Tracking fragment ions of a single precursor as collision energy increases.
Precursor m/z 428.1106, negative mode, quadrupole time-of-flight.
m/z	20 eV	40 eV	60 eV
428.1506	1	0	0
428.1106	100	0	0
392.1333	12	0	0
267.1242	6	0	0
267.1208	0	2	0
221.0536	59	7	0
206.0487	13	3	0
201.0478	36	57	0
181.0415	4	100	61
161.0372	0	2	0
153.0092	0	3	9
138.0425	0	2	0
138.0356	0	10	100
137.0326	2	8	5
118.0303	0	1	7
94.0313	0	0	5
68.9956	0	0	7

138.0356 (C7H5FNO-) becomes the base peak at high energy, while 428.1106 (C18H18ClF3N5O2-) holds that role at low energy.
Adduct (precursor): [M-H]-
Propose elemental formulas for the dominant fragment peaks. 392.1333 C18H17F3N5O2-, 181.0415 C8H6FN2O2-, 138.0356 C7H5FNO-
Molecular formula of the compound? C18H19ClF3N5O2
Report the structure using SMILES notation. Cc1cc(C)n(-c2ccc(Cl)c(C(=O)NC3CCCN(CC(F)(F)F)C3=O)n2)n1
